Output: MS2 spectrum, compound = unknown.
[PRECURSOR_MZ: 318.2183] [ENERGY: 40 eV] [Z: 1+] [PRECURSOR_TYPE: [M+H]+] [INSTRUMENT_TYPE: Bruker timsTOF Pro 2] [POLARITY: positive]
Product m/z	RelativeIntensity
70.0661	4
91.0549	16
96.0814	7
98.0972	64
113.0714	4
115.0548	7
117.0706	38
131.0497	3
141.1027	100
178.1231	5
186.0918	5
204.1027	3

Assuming [M+H]+, what neutral mass results? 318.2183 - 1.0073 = 317.2110 Da.
The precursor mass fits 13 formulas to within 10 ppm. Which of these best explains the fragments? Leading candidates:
C11H27N9S 0.0 ppm, 35%
C15H28FN3O3 -1.4 ppm, 69%
C18H27N3O2 +2.2 ppm, 99%
C11H24FN9O +7.1 ppm, 79%
C15H31N3O2S -8.4 ppm, 69%
Fragment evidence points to C18H27N3O2; deviation +2.2 ppm, 7 rings plus double bonds.
What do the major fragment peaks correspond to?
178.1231 C11H16NO+, loss of C7H12N2O
141.1027 C7H13N2O+, loss of C11H15NO
117.0706 C9H9+, loss of C9H19N3O2
115.0548 C9H7+, loss of C9H21N3O2
98.0972 C6H12N+, loss of C12H16N2O2
96.0814 C6H10N+, loss of C12H18N2O2
91.0549 C7H7+, loss of C11H21N3O2; benzyl/tropylium
Give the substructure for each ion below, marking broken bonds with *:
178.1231 *N1CCOC(Cc2ccccc2)C1
141.1027 *C(=O)NC1CCN(C)CC1
117.0706 *CC(*)Cc1ccccc1
115.0548 *CC(*)Cc1ccccc1
Correct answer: C1CC(NC(=O)N2CCOC(Cc3ccccc3)C2)CCN1C with formula C18H27N3O2
